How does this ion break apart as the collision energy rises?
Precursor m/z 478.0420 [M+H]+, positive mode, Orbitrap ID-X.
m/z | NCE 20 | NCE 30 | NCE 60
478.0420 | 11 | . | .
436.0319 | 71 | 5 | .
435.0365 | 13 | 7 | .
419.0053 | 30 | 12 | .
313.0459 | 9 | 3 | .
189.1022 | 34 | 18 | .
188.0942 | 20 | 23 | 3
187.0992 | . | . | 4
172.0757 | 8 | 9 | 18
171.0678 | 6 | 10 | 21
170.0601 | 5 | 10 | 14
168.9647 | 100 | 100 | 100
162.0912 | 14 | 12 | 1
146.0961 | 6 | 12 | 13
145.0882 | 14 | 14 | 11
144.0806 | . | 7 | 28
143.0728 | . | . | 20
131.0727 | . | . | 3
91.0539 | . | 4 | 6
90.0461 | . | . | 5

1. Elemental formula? C20H20BrN3O4S
2. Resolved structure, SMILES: CC(=O)Nc1onc(C)c1-c1ccc(C)c(S(=O)(=O)NCc2ccc(Br)cc2)c1
3. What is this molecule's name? N-[4-(3-{[(4-BROMOPHENYL)METHYL]SULFAMOYL}-4-METHYLPHENYL)-3-METHYL-1,2-OXAZOL-5-YL]ACETAMIDE
